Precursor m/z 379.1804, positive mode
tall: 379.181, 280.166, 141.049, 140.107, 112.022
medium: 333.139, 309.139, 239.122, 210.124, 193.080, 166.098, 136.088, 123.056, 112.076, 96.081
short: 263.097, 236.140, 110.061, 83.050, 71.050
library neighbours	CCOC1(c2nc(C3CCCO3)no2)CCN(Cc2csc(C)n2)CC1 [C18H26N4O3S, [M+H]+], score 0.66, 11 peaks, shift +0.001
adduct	[M+H]+
neutral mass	378.1726
formula	C18H26N4O3S
fragments	280.166 C14H22N3O3+, 141.049 C6H9N2S+, 112.022 C5H6NS+
smiles	CCOC1(c2nc(C3CCCO3)no2)CCN(Cc2nc(C)cs2)CC1
instrument	Bruker timsTOF Pro 2
collision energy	stepped 20/40/60 eV
ccs	196.9
